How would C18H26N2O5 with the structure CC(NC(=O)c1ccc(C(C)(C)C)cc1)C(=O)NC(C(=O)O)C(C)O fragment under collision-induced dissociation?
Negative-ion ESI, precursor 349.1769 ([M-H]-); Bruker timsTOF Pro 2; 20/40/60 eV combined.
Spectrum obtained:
> 30 %: 305.151 [C16H21N2O4-]; 349.177 [C18H25N2O5-] | 5–30 %: 261.162 [C15H21N2O2-]; 176.108 [C11H14NO-]; 74.025 [C2H4NO2-]; 127.052 [C5H7N2O2-]; 230.119 [C14H16NO2-]; 287.177 [C17H23N2O2-]; 133.102 [C10H13-] | ≤ 5 %: 248.129; 204.139 [C13H18NO-]; 186.129 [C13H16N-]
